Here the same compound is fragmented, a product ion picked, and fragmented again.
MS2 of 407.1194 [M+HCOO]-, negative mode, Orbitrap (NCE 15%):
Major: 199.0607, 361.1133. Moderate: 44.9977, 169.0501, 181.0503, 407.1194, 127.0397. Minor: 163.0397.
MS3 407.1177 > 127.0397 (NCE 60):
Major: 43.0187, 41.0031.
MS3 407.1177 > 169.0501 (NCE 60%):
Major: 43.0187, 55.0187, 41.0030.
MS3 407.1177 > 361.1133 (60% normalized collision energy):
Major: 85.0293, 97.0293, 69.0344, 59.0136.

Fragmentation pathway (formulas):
C16H23O12- -(C10H16O9)-> C6H7O3-
C16H23O12- -(C8H14O8)-> C8H9O4-
C16H23O12- -(CH2O2)-> C15H21O10-
From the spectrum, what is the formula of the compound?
C15H22O10
Predicted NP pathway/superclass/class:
Terpenoids / Monoterpenoids / Iridoids monoterpenoids
SMILES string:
OCC1OC(OC2OC=CC3C(O)C4OC4(CO)C23)C(O)C(O)C1O
Name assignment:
Catalpol
